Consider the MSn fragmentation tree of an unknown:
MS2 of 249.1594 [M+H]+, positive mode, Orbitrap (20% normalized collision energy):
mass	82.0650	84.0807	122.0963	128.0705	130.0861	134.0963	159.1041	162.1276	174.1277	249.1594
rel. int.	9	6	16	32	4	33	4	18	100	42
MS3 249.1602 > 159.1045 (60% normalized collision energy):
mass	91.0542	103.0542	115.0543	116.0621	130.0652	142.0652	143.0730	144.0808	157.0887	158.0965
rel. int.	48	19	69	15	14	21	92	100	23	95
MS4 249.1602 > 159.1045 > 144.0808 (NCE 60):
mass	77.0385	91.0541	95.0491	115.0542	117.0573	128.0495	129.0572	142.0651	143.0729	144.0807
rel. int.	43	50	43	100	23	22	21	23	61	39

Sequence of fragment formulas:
C14H21N2O2+ -(C3H8NO2)-> C11H13N+ -(CH3)-> C10H10N+
1. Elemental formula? C14H20N2O2
2. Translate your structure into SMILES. CCC1CN(C)c2ccccc2CN1CC(=O)O
